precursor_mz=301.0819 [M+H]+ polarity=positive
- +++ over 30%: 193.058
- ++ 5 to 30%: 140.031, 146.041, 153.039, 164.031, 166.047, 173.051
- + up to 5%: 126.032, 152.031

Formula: C13H14F2N2O2S
Rdbe: 7
Groups: methoxy, benzene ring, pyrazole, aryl fluoride
Name: 1-(2,4-difluorophenyl)-3-[(2-methoxyethanesulfinyl)methyl]-1H-pyrazole
Smiles: COCCS(=O)Cc1ccn(-c2ccc(F)cc2F)n1
Instrument: Bruker timsTOF Pro 2
Collision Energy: 40 eV
Ccs: 162.4
